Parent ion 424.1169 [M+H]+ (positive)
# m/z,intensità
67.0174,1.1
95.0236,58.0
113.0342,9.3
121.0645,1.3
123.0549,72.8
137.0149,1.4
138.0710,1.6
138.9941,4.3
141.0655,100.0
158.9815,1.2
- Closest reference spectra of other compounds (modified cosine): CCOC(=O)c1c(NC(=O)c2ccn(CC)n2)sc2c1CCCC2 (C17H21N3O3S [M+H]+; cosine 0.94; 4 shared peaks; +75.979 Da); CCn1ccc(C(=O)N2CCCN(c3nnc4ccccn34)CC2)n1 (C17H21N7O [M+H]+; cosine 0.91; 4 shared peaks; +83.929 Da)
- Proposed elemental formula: C21H18ClN5O3
- Fragment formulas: 123.0549 C6H7N2O+; 95.0236 C4H3N2O+
- What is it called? N-(4-{[5-(4-CHLOROPHENYL)-1,3,4-OXADIAZOL-2-YL]METHOXY}PHENYL)-1-ETHYL-1H-PYRAZOLE-3-CARBOXAMIDE
- Proposed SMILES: CCn1ccc(C(=O)Nc2ccc(OCc3nnc(-c4ccc(Cl)cc4)o3)cc2)n1
- Instrument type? Orbitrap ID-X
- Which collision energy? NCE 60
